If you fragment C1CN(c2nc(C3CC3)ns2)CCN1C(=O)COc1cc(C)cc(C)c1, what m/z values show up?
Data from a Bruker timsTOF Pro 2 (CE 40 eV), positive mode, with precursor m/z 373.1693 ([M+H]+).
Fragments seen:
• 82.0657 — 0.12 = C5H8N+
• 100.0094 — 0.25 = C3H4N2S+
• 101.0172 — 0.15
• 105.0702 — 0.71 = C8H9+
• 107.0859 — 0.19 = C8H11+
• 112.0864 — 0.11
• 126.0792 — 0.11 = C6H10N2O+
• 127.0329 — 0.24 = C5H7N2S+
• 135.0807 — 1.00 = C9H11O+
• 139.0203 — 0.12
• 142.0435 — 0.21 = C5H8N3S+
• 154.0438 — 0.80 = C6H8N3S+
• 166.0437 — 0.20 = C7H8N3S+
• 167.0514 — 0.50
• 168.0591 — 0.43 = C7H10N3S+
• 184.0545 — 0.15
• 209.0861 — 0.19 = C9H13N4S+
• 211.1016 — 0.29 = C9H15N4S+
• 223.1016 — 0.13 = C10H15N4S+
• 373.1691 — 0.14 = C19H25N4O2S+
